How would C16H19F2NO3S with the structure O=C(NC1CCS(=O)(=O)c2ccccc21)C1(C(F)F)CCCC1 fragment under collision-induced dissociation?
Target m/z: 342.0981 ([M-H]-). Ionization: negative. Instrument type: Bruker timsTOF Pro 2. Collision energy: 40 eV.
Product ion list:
{(208.1131, 100) C15H14N-, (141.0018, 87) C6H5O2S-, (210.1300, 47), (274.0921, 41), (131.0380, 36) C8H5NO-, (266.0997, 33), (157.0534, 28) C10H7NO-, (158.0616, 20) C10H8NO-, (238.1230, 15) C16H16NO-, (194.0287, 13) C6H9FNO3S-, (107.0507, 11) C7H7O-, (144.0454, 11) C9H6NO-, (142.0667, 10) C10H8N-, (342.0982, 10) C16H18F2NO3S-, (222.0217, 9) C10H8NO3S-, (115.0563, 8) C6H8FO-}
Ion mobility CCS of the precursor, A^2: 173.6
